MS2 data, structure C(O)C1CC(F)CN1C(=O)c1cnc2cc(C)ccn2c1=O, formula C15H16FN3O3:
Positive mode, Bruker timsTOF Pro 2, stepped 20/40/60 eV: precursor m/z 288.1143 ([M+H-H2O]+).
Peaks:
strong (>30%): 288.1152
medium (5-30%): 92.0510 92.0594 93.0539 102.0727 117.0569 119.0624 170.0623 187.0515 268.1033
